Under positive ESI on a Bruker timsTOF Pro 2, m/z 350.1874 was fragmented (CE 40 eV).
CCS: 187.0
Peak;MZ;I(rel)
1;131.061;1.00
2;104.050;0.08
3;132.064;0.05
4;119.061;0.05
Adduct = [M+H]+
Formula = C21H23N3O2
Groups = amide, benzene ring, pyridine, pyrazole
Smiles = C(=O)(NCc1cnn2ccccc12)C1(c2ccc(C)cc2)CCOCC1
